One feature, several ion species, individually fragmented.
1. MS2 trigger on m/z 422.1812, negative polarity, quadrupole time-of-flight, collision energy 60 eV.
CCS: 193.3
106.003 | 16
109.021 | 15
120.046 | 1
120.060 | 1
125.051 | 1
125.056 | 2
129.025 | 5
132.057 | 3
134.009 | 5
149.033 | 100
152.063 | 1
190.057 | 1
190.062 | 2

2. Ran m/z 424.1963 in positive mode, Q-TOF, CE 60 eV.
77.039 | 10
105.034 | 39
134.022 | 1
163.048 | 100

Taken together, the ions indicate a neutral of 423.1885 from 422.1812 as [M-H]-; 423.1890 from 424.1963 as [M+H]+.
{"formula": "C20H24F3N5O2", "fragments": "from the [M+H]+ precursor, 163.048 C6H6F3N2+", "name": "1-(1-benzoylpiperidin-3-yl)-3-methyl-3-{[1-methyl-3-(trifluoromethyl)-1H-pyrazol-4-yl]methyl}urea", "smiles": "CN(Cc1cn(C)nc1C(F)(F)F)C(=O)NC1CCCN(C(=O)c2ccccc2)C1"}
